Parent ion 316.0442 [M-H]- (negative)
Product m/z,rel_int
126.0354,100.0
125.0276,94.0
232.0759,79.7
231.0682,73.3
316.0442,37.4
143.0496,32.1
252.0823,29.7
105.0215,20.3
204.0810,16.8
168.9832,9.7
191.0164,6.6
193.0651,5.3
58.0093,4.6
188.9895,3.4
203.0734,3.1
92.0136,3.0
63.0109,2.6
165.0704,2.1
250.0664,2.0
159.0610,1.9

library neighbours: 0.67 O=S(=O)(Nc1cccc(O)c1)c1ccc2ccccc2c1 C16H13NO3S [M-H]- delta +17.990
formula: C16H12FNO3S
precursor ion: C16H11FNO3S-
smiles: O=S(=O)(Nc1cccc(O)c1F)c1cccc2ccccc12
instrument: Orbitrap ID-X
collision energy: NCE 45
